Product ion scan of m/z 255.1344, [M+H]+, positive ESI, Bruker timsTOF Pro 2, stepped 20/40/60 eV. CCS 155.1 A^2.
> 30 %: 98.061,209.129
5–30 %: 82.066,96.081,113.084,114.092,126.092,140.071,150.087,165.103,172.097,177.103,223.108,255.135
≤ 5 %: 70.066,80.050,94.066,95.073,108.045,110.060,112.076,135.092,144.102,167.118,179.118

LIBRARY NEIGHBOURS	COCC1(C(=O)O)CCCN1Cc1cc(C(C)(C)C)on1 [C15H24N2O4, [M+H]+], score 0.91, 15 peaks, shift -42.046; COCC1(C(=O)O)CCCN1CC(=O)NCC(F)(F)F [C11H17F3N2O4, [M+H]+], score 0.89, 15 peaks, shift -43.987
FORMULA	C12H18N2O4
FRAGMENTS	223.108 C11H15N2O3+; 209.129 C11H17N2O2+; 172.097 C8H14NO3+; 114.092 C6H12NO+; 113.084 C6H11NO+; 98.061 C5H8NO+; 96.081 C6H10N+; 82.066 C5H8N+
NEUTRAL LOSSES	CH4O (methanol) to 223.108; CH2O2 (formic acid (or H2O + CO)) to 209.129
SMILES	C(c1cc(C)on1)N1CCCC1(COC)C(=O)O
